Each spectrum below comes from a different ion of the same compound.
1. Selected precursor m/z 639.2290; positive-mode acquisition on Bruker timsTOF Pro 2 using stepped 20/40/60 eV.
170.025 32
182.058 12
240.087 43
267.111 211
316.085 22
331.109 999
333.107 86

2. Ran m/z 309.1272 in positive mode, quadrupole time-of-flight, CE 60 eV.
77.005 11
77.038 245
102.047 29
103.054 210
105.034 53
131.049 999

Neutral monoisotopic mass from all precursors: 308.1199 from 639.2290 as [2M+Na]+, 308.1199 from 309.1272 as [M+H]+.
{"formula": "C15H20N2O3S", "fragments": "from the [2M+Na]+ precursor, 331.109 C15H20N2NaO3S+; 267.111 C14H16N2NaO2+; 170.025 C5H9NNaO2S+", "smiles": "CN(Cc1cc2ccccc2o1)C(=O)NCCCS(C)=O"}
